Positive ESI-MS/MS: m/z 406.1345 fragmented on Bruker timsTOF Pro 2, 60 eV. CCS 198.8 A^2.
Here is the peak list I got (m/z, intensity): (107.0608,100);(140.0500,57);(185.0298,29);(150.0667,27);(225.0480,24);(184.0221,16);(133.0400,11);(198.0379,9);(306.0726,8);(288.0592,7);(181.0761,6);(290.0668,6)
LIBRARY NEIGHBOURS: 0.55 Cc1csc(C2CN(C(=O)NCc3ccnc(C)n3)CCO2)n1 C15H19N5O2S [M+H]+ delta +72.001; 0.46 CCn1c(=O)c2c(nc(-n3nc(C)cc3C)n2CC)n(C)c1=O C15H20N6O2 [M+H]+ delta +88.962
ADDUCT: [M+H]+
FORMULA: C21H19N5O2S
PRECURSOR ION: C21H20N5O2S+
GROUPS: methoxy, benzene ring, thiophene, pyrimidine
SMILES: c1(O)nc(C)nc2c1CN(c1nc(COC)nc3scc(-c4ccccc4)c13)C2
